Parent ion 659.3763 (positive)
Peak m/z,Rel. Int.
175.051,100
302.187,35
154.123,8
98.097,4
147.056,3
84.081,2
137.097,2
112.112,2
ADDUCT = [2M+H]+
NEUTRAL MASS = 329.1852
FORMULA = C17H23N5O2
SMILES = CCC1(C)CCCN(C(=O)c2ccc(OC)c(-n3cnnn3)c2)C1
INSTRUMENT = Bruker timsTOF Pro 2
COLLISION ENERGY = 60 eV
CCS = 253.2
